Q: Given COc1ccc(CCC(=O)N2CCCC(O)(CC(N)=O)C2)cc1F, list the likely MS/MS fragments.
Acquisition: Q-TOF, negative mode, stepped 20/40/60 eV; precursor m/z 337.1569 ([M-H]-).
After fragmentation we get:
84.045:6; 135.025:2; 137.041:6; 164.028:10; 177.036:9; 178.044:4; 179.051:16; 193.067:12; 278.121:100
